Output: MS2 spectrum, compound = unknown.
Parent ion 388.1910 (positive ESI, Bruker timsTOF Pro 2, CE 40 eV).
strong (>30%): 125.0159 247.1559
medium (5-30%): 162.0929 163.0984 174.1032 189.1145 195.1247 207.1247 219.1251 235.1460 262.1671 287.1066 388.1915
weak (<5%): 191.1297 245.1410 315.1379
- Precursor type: [M+H]+
- Give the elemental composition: C20H26ClN5O
- Which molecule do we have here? 4-[(3R)-3-{[(4-chlorophenyl)methyl]amino}pyrrolidin-1-yl]-N,N,5,6-tetramethylpyrimidine-2-carboxamide
- Elucidated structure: Cc1nc(C(=O)N(C)C)nc(N2CCC(NCc3ccc(Cl)cc3)C2)c1C
